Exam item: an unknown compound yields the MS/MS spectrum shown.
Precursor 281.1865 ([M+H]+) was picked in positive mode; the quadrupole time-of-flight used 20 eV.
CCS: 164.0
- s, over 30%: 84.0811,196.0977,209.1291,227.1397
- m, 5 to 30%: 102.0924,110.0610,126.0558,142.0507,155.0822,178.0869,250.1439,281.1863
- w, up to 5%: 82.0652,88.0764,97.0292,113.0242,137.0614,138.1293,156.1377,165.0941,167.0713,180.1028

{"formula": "C15H24N2O3", "groups": "amide, piperidine", "smiles": "CNC(=O)C1(C(=O)N2CCCC(OCC3CC3)C2)CC1"}
